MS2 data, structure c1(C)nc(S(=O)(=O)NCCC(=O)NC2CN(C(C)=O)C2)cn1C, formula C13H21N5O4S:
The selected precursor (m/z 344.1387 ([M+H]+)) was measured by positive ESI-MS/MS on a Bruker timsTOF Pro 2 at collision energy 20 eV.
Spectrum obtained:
169.0976 : 1.000 C8H13N2O2+
176.0493 : 0.550
344.1394 : 0.107 C13H22N5O4S+
159.0226 : 0.073
128.0706 : 0.038
116.0709 : 0.029
127.0874 : 0.027 C6H11N2O+
110.0605 : 0.027 C6H8NO+
188.0498 : 0.022 C6H10N3O2S+
151.0866 : 0.022 C8H11N2O+
